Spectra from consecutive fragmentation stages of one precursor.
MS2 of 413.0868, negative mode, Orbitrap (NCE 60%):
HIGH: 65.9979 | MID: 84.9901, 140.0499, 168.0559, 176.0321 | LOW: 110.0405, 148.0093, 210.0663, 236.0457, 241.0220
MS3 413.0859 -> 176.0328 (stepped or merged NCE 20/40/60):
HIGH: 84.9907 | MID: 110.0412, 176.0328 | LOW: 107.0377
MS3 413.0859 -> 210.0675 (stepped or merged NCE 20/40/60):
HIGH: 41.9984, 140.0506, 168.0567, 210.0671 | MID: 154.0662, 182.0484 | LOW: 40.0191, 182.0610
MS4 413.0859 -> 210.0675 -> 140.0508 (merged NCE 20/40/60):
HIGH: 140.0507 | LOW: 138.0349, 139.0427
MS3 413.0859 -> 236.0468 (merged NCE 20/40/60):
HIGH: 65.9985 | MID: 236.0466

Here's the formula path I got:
C20H12F3N4O3- -(C13H7N3O2)-> C7H5F3NO-
C20H12F3N4O3- -(C8H4F3NO2)-> C12H8N3O-
C20H12F3N4O3- -(C7H6F3NO)-> C13H6N3O2-
adduct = [M-H]-
formula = C20H13F3N4O3
smiles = O=C(Cc1nnc(-c2ccc3ncccc3c2)o1)Nc1ccc(OC(F)(F)F)cc1
